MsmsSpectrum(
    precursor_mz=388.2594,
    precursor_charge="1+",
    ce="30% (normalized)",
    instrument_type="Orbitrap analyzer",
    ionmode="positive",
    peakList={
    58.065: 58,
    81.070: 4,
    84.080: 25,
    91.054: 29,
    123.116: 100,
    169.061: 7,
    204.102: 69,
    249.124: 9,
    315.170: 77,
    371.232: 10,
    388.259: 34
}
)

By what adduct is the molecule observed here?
[M+H]+
Enter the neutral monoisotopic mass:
387.2522
Composition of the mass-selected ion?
C22H34N3O3+
What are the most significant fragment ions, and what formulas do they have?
315.170 C18H23N2O3+; 204.102 C12H14NO2+; 123.116 C9H15+; 91.054 C7H7+; 58.065 C3H8N+
m/z 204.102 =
C12H14NO2+
To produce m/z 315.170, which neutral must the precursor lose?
C4H11N
What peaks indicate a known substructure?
91.054 = benzyl/tropylium, 84.080 = tetrahydropyridinium (piperidine type)
Which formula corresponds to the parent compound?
C22H33N3O3
Degrees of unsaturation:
8
Notes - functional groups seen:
amide; lactam; secondary amine; benzene ring; piperidine; morpholine
Assigned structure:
CC1OCC(=O)N(Cc2ccccc2)C1C(=O)NC1CC(C)(C)NC(C)(C)C1
